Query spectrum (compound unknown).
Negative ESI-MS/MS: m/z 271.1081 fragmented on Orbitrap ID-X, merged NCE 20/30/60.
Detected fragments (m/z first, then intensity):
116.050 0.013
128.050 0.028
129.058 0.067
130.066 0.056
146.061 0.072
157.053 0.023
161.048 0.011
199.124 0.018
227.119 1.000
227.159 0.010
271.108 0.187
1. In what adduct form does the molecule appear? [M-H]-
2. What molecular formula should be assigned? C15H16N2O3
3. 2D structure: O=C(O)c1cn(CC(=O)N2CCCC2)c2ccccc12
